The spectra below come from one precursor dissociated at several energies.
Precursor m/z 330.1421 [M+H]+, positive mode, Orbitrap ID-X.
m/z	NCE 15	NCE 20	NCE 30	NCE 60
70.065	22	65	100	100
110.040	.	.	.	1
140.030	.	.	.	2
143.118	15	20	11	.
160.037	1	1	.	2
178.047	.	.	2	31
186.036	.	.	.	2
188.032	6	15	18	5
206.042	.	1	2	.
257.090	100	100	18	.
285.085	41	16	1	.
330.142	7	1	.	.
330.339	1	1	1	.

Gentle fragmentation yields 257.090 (C12H12F3N2O+) as the main ion, while stronger fragmentation makes 70.065 (C4H8N+) the main ion.
{"fragments": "285.085 C13H12F3N2O2+, 257.090 C12H12F3N2O+, 188.032 C8H5F3NO+, 143.118 C7H15N2O+, 70.065 C4H8N+", "formula": "C15H18F3N3O2", "smiles": "CN(C)C(=O)C1CCCN1C(=O)Cc1cccc(C(F)(F)F)n1"}
